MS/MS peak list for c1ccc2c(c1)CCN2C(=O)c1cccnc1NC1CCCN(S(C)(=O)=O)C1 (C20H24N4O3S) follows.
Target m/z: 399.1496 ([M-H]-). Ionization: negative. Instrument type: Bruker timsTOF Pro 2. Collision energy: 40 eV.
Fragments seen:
78.986 3 = CH3O2S- | 93.046 4 = C5H5N2- | 93.997 11 = CH4NO2S- | 116.049 3 = C8H6N- | 154.011 4 | 176.119 13 = C10H14N3-
183.049 7 | 190.089 3 | 254.098 3 | 321.172 100 = C19H21N4O- | 399.151 28 = C20H23N4O3S-
CCS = 189.7
